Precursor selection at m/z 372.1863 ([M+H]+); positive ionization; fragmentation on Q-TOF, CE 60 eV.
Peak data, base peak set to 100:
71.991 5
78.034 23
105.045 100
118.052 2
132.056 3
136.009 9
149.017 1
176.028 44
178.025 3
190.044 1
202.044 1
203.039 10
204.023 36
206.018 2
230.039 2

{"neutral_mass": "371.1780", "precursor_ion": "C19H26N5OS+", "fragments": "204.023 C9H6N3OS+; 203.039 C9H7N4S+; 176.028 C8H6N3S+; 136.009 C6H4N2S+; 105.045 C6H5N2+; 78.034 C5H4N+", "formula": "C19H25N5OS", "rdbe": "10", "groups": "amide; tertiary amine; aniline nitrogen; pyridine; thiazole", "smiles": "O=C(c1csc(Nc2ccccn2)n1)N1CCCN(CC2CCC2)CC1"}
